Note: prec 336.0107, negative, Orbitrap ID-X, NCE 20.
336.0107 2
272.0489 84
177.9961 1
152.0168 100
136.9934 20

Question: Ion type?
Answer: [M-H]-
Question: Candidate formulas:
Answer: C11H13FNO6PS (-1.6 ppm), C14H12NO5PS (+1.8 ppm), C10H10Cl2F5N3 (+2.3 ppm), C13H11N3O4S2 (-3.3 ppm), C11H10F3N3O2S2 (+3.9 ppm); 47 CHNOPSFCl formulas within 5 ppm
Question: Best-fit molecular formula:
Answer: C13H11N3O4S2
Question: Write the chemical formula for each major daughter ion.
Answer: 272.0489 C13H10N3O2S-; 152.0168 C7H6NOS-; 136.9934 C6H3NOS-
Question: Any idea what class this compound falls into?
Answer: Carboxylic acids and derivatives / Amino acids, peptides, and analogues
Question: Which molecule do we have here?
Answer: tenoxicam
Question: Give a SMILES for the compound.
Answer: CN1C(C(=O)Nc2ccccn2)=C(O)c2sccc2S1(=O)=O
